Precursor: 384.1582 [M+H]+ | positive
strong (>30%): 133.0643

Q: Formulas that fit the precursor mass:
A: C11H23F5N5O2P (-0.1 ppm), C20H22ClN5O (-1.0 ppm), C16H31FNO2PS2 (-2.3 ppm); 47 CHNOPSFCl formulas within 5 ppm
Q: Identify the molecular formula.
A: C20H22ClN5O
Q: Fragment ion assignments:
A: 133.0643 C9H9O+
Q: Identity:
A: 1-{6-CHLORO-[1,2,4]TRIAZOLO[4,3-A]PYRIDIN-3-YL}-4-(4-ETHYLBENZOYL)-1,4-DIAZEPANE
Q: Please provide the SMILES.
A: CCc1ccc(C(=O)N2CCCN(c3nnc4ccc(Cl)cn34)CC2)cc1
Q: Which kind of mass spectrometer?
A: Orbitrap ID-X
Q: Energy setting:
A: NCE 45
